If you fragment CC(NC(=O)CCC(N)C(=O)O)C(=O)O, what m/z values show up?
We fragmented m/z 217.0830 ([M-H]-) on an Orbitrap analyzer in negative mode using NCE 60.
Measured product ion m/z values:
72.993 = 69, 82.030 = 42 (C4H4NO-), 87.008 = 33 (C3H3O3-), 88.040 = 999 (C3H6NO2-), 128.035 = 37 (C5H6NO3-)
